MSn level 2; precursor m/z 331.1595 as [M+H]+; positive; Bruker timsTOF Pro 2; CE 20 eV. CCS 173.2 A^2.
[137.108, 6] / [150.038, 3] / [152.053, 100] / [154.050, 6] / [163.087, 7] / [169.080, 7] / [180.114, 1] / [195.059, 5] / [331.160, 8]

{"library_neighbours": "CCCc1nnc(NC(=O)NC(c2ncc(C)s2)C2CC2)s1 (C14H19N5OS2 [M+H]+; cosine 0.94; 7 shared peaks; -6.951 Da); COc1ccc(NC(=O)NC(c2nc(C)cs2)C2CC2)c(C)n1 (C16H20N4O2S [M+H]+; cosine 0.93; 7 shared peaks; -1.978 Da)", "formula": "C17H22N4OS", "fragments": "195.059 C9H11N2OS+, 169.080 C8H13N2S+, 163.087 C9H11N2O+, 152.053 C8H10NS+, 137.108 C8H13N2+", "smiles": "N(C(=O)NCCc1ccc(C)nc1)C(c1ncc(C)s1)C1CC1", "name": "3-[cyclopropyl(5-methyl-1,3-thiazol-2-yl)methyl]-1-[2-(6-methylpyridin-3-yl)ethyl]urea"}
